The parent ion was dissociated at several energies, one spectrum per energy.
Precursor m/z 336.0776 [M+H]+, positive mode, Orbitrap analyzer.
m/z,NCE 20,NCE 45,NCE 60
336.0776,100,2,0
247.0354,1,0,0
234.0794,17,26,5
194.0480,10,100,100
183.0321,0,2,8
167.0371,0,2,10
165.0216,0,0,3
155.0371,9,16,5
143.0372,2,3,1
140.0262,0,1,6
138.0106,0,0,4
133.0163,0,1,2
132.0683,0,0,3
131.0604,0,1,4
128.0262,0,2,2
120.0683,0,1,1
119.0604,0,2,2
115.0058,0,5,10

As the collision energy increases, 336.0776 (C15H16Cl2N5+) gives way to 194.0480 (C9H9ClN3+) as the dominant ion.
Annotate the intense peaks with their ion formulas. 234.0794 C12H13ClN3+; 194.0480 C9H9ClN3+; 155.0371 C7H8ClN2+; 115.0058 C4H4ClN2+. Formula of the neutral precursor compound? C15H15Cl2N5. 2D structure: Cc1nc(N2CC(Cn3cc(Cl)cn3)C2)c(C#N)c(C)c1Cl.
